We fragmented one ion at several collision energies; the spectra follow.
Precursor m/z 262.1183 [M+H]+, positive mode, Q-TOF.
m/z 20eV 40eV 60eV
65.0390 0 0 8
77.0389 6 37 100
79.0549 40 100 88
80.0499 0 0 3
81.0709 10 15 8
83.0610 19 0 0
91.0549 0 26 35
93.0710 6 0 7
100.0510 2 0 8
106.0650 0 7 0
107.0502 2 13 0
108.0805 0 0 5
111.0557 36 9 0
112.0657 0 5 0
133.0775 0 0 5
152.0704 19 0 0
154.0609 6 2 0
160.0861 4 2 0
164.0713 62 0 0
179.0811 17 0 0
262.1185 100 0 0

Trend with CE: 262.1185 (C13H16N3O3+) dominant early, 77.0389 (C6H5+) dominant late.
Question: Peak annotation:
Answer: 179.0811 C9H11N2O2+; 164.0713 C9H10NO2+; 152.0704 C8H10NO2+; 111.0557 C5H7N2O+; 107.0502 C7H7O+; 91.0549 C7H7+; 83.0610 C4H7N2+; 81.0709 C6H9+
Question: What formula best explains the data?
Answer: C13H15N3O3
Question: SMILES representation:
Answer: CCc1nc(CN2C(=O)C3CC=CCC3C2=O)no1
Question: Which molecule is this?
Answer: 2-[(5-ethyl-1,2,4-oxadiazol-3-yl)methyl]-2,3,3a,4,7,7a-hexahydro-1H-isoindole-1,3-dione
